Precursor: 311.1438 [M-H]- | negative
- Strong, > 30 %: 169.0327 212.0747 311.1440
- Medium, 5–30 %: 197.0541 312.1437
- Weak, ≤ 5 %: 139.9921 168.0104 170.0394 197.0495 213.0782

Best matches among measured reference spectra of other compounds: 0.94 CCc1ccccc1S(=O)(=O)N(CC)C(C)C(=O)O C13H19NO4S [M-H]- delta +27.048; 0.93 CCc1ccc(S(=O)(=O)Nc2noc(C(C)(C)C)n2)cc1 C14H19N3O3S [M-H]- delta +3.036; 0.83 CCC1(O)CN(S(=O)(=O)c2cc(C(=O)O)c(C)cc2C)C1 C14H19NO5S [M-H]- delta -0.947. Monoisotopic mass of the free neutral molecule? 312.1508. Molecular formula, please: C15H24N2O3S. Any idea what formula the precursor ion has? C15H23N2O3S-. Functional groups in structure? amide; sulfone; aniline nitrogen; benzene ring. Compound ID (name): N-tert-butyl-2-{[4-(ethanesulfonyl)phenyl](methyl)amino}acetamide. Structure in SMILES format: CCS(=O)(=O)c1ccc(N(C)CC(=O)NC(C)(C)C)cc1. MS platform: Bruker timsTOF Pro 2. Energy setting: 20 eV. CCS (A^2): 177.4.
